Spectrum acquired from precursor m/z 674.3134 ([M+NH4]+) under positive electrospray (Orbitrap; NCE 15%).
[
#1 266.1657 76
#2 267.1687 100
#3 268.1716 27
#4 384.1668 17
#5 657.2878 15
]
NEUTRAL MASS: 656.2793
FORMULA: C30H44N2O14
SMILES: O=C(OCOC(=O)C1CCCN1C(=O)CCCCC(=O)N1CCCC1C(=O)OCOC(=O)OC1CCOCC1)OC1CCOCC1
NAME: amyloid P-IN-1
